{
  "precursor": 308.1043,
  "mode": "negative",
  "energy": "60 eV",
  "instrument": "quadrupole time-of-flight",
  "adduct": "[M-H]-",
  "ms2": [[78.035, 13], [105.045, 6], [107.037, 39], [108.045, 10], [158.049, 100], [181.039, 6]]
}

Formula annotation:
C17H15N3O3
Suggested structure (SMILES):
COc1ccc(NC(=O)c2ccc(C)[nH]c2=O)c2cccnc12
